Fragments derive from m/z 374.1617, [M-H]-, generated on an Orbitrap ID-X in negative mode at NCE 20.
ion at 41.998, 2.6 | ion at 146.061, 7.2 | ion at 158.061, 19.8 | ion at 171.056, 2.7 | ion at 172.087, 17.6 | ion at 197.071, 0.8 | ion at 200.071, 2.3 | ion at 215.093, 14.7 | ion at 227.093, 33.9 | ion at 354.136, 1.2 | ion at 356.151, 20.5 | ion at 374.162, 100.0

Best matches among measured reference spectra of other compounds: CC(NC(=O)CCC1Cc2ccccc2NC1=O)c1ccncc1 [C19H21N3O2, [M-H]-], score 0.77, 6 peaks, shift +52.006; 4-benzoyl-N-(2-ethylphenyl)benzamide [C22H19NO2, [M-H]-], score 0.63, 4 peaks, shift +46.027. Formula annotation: C21H21N5O2. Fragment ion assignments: 356.151 C21H18N5O-, 227.093 C12H11N4O-, 215.093 C11H11N4O-, 172.087 C10H10N3-, 158.061 C10H8NO-. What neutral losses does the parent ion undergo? H2O (water) to 356.151. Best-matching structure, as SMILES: c1nc(-n2ccnc2)ccc1CNC(=O)CCC1Cc2ccccc2NC1=O.
